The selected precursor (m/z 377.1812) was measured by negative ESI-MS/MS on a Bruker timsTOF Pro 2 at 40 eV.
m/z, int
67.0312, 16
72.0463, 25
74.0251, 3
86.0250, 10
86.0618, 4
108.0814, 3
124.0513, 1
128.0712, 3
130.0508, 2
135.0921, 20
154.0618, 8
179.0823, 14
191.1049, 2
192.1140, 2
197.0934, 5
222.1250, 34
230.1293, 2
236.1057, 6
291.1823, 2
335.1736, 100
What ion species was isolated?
[M-H]-
Candidate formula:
C18H26N4O5
Functional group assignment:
carboxylic acid, amide, morpholine, pyrazole
Output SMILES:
CC(=O)N(CC(=O)O)CC1CN(C(=O)c2ccnn2C2CCCC2)CCO1
